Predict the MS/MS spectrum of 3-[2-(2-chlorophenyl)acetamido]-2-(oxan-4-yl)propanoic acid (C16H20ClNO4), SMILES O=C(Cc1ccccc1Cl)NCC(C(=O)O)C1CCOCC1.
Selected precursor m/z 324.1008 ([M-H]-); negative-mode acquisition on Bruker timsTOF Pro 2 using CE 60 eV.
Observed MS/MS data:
(125.0157 38) (143.0710 27) (172.0980 100)
Ion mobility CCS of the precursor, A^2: 177.1
